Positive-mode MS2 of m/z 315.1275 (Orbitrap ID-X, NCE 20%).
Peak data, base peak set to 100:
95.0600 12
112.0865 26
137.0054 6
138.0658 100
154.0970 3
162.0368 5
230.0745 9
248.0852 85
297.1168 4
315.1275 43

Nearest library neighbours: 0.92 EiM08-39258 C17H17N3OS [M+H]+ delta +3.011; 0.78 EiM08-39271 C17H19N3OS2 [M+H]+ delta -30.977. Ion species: [M+H]+. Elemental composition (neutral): C16H18N4OS. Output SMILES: O=C(CC(c1ccsc1)n1cccc1)NCCc1cnc[nH]1.
